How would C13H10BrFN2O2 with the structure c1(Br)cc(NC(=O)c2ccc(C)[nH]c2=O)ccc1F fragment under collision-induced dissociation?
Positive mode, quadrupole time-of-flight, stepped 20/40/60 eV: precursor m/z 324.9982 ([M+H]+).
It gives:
```text
{80.049, 0.089} = C5H6N+
{108.045, 0.110} = C6H6NO+
{136.040, 1.000} = C7H6NO2+
{228.070, 0.028} = C13H9FN2O+
{306.988, 0.025} = C13H9BrFN2O+
```
